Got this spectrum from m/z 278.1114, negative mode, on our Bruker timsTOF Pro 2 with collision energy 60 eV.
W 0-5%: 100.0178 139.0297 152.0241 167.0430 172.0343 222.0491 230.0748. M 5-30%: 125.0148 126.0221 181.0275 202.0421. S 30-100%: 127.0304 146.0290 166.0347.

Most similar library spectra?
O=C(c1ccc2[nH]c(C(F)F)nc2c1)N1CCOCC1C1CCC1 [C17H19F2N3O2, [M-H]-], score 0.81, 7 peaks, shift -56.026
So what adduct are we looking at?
[M-H]-
Formula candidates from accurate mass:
C14H15F2N3O (+1.3 ppm), C8H17N5O6 (+2.8 ppm), C13H20ClF2NO (-5.3 ppm), C17H14FN3 (+5.4 ppm), C10H22N3O2PS (+5.9 ppm); 18 CHNOPSFCl formulas within 10 ppm
Assigned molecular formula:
C14H15F2N3O
Detected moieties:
amide, benzene ring, imidazole
Structure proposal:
C(F)(F)c1nc2cc(C(=O)N3CCC3CC)ccc2[nH]1
Identity:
2-(difluoromethyl)-5-(2-ethylazetidine-1-carbonyl)-1H-1,3-benzodiazole
